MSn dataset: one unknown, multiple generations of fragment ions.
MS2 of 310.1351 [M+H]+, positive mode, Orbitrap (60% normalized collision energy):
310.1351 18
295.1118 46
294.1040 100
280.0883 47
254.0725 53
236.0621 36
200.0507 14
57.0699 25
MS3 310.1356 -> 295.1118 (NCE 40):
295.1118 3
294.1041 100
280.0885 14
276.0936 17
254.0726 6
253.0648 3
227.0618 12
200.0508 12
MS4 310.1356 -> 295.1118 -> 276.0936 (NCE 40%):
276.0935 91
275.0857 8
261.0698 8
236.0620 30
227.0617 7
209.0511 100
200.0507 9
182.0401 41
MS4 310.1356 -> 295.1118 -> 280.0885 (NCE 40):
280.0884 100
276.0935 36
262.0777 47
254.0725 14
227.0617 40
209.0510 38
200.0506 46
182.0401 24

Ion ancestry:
C18H17FN3O+ -(CH3)-> C17H14FN3O+ -(H3O)-> C17H11FN3+
C18H17FN3O+ -(CH3)-> C17H14FN3O+ -(CH3)-> C16H11FN3O+
formula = C18H16FN3O
smiles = CC(C)(C)c1nc2c3cc[nH]c(=O)c3c3cc(F)ccc3c2[nH]1
name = Pyridone 6
